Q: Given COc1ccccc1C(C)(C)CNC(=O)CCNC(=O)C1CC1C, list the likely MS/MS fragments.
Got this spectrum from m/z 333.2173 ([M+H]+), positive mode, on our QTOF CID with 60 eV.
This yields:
72.082=2%; 77.039=3%; 83.050=53%; 91.055=100%; 93.071=9%; 105.070=6%; 121.065=71%; 135.081=9%
Ion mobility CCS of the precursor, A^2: 186.2
